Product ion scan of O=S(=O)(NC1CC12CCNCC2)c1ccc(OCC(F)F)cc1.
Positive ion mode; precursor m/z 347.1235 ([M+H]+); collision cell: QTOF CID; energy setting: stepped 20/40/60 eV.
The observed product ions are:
81.070 44
82.065 61
83.030 45
92.026 40
94.065 41
96.081 45
105.070 80
108.081 76
109.045 43
109.089 84
110.097 186
111.024 42
157.047 64
173.042 44
221.009 96
347.124 999
Collision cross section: 183.3
